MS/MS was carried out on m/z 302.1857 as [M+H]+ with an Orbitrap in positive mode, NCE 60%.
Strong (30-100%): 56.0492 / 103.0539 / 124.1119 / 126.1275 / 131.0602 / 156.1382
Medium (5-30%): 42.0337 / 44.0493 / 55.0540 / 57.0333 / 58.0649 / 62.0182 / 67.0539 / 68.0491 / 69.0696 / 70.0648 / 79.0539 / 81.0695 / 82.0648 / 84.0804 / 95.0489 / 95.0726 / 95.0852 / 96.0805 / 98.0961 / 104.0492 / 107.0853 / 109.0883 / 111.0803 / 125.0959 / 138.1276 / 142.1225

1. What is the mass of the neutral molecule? 301.1790
2. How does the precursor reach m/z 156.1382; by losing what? C8H6N2O
3. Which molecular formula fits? C17H23N3O2
4. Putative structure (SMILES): CCC1(CO)CCN(C(=O)Cn2cc3ccccc3n2)CC1
